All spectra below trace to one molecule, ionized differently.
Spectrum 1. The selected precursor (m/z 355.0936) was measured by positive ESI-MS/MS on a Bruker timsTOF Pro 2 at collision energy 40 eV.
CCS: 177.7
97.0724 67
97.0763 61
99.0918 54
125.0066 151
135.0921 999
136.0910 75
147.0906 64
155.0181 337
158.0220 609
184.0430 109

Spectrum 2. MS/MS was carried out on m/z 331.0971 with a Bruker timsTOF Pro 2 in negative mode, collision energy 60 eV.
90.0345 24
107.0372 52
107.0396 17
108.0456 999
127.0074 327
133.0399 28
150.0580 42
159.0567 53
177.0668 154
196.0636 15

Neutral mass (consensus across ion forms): 332.1044 from 355.0936 as [M+Na]+; 332.1044 from 331.0971 as [M-H]-
Question: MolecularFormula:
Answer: C16H17ClN4O2
Question: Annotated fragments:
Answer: from the [M+Na]+ precursor, 158.0220 C7H5NNaO2+, 147.0906 C9H11N2+, 135.0921 C8H11N2+, 97.0763 C5H9N2+
Question: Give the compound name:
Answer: 3-[4-(5-chloropyridin-2-yl)piperazine-1-carbonyl]-6-methyl-1,2-dihydropyridin-2-one
Question: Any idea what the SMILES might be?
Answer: Cc1ccc(C(=O)N2CCN(c3ccc(Cl)cn3)CC2)c(=O)[nH]1
